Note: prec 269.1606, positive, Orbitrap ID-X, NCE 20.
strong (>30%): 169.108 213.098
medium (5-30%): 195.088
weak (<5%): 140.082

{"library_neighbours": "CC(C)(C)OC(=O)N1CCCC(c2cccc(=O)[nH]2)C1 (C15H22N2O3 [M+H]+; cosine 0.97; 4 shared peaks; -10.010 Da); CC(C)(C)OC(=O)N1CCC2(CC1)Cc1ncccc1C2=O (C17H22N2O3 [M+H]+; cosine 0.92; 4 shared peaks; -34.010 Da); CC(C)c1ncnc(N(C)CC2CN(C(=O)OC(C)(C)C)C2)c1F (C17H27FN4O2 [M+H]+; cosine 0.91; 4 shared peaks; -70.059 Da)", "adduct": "[M+H]+", "formula": "C12H20N4O3", "rdbe": "5", "smiles": "CC(C)(C)OC(=O)N1CCCC(c2n[nH]c(=O)[nH]2)C1"}
